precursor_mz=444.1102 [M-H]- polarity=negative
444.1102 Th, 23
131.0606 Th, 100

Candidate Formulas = C12H25Cl2N9O3S (-0.8 ppm), C20H21Cl2N7O (-2.2 ppm), C17H24ClN5O5S (-2.7 ppm), C17H30Cl2NO6P (-2.9 ppm), C26H18ClF2N3 (+3.9 ppm); 133 CHNOPSFCl formulas within 5 ppm
Formula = C20H21Cl2N7O
Smiles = Cc1ccc(-n2nnnc2CN2CCN(C(=O)Nc3ccc(Cl)c(Cl)c3)CC2)cc1
Instrument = Orbitrap ID-X
Collision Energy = 20% (normalized)
